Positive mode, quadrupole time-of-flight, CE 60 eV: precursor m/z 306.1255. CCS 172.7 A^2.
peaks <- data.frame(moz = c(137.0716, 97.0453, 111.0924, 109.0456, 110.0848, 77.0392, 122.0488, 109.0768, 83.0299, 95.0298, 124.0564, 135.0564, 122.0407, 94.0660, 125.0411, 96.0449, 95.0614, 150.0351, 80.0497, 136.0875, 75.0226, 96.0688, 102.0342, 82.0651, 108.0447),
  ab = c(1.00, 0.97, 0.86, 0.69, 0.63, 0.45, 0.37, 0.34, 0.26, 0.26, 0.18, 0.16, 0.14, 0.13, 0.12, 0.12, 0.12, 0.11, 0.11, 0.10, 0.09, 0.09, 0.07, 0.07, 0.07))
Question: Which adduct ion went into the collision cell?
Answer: [M+H]+
Question: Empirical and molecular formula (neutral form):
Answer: C15H16FN3O3
Question: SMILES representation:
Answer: c1cccc(F)c1C(NC(=O)c1c(C)nn(C)c1C)C(=O)O
